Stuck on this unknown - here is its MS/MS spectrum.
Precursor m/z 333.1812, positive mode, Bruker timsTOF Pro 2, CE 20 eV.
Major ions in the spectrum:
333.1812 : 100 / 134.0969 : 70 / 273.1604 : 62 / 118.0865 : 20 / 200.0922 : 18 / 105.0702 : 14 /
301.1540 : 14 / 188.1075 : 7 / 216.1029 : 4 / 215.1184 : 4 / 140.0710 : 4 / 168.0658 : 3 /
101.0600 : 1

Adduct [M+H]+ -> M = 333.1812 - 1.0073 = 332.1739 Da
Within 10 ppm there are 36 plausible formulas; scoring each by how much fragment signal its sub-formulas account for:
C18H24N2O4 +1.0 ppm, 94%
C12H25N6O3P +4.1 ppm, 89%
C11H21FN8O3 +5.6 ppm, 92%
Selected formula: C18H24N2O4 (error +1.0 ppm, RDBE 8).
Explaining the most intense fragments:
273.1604 C16H21N2O2+, loss of C2H4O2
200.0922 C9H14NO4+, loss of C9H11N
134.0969 C9H12N+, loss of C9H13NO4
118.0865 C5H12NO2+, loss of C13H13NO2
105.0702 C8H9+, loss of C10H16N2O4
Cleaved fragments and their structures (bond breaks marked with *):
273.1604 *C(C)(C)NC(=O)C1CC(=O)N(CCc2ccccc2)C1
200.0922 *C(=O)CC(*)C(=O)NC(C)(C)C(=O)OC
134.0969 *CN(*)CCc1ccccc1
118.0865 *NC(C)(C)C(=O)OC
Formula C18H24N2O4 - structure COC(=O)C(C)(C)NC(=O)C1CC(=O)N(CCc2ccccc2)C1.
